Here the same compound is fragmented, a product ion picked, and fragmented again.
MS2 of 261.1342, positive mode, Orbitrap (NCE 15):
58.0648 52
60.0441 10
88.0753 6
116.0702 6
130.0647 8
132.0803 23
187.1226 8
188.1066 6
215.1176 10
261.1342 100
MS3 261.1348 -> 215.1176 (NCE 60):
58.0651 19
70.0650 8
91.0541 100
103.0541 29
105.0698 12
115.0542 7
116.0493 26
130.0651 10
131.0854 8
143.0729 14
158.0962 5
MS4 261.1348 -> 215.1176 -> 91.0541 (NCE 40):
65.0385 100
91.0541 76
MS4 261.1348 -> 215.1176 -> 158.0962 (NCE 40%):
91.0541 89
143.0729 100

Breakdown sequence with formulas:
C13H17N4O2+ -(H2N2O)-> C13H15N2O+ -(C2H3NO)-> C11H12N+
1. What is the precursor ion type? [M+H]+
2. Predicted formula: C13H16N4O2
3. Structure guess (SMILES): CC(O)CNC(=O)Cn1cc(-c2ccccc2)nn1
